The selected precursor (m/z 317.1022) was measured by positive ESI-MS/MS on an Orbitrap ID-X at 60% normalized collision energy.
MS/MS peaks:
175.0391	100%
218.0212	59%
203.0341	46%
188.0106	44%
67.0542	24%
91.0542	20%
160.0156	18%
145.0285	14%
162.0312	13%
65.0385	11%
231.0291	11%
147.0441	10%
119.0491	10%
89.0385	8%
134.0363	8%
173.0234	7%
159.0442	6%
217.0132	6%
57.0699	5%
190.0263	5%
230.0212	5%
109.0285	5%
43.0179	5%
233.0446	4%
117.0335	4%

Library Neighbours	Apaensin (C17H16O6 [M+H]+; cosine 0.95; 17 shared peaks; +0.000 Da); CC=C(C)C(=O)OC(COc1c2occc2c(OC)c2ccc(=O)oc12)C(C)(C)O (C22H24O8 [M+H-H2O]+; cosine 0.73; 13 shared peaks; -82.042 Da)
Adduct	[M+H]+
Formula	C17H16O6
Precursor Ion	C17H17O6+
Diagnostic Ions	57.0699 = butyl cation
Class	Coumarins and derivatives / Furanocoumarins
Np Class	Shikimates and Phenylpropanoids; Coumarins; Furocoumarins
Smiles	COc1c2ccoc2c(OCC2OC2(C)C)c2oc(=O)ccc12
Name	Byakangelicol
Reported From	Angelica dahurica, Angelica pubescens and 4 more
